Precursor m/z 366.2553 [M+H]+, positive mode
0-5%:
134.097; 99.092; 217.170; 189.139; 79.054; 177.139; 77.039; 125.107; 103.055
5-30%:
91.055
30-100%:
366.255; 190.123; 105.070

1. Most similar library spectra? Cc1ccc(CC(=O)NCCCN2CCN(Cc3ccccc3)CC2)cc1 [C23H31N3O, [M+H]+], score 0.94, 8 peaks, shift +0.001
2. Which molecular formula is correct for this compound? C23H31N3O
3. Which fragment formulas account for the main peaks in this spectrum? 190.123 C12H16NO+, 134.097 C9H12N+, 105.070 C8H9+, 99.092 C5H11N2+, 91.055 C7H7+
4. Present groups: amide, tertiary amine, benzene ring, piperazine
5. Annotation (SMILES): Cc1ccccc1CC(=O)NCCCN1CCN(Cc2ccccc2)CC1
6. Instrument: Bruker timsTOF Pro 2
7. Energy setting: stepped 20/40/60 eV
8. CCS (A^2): 196.6
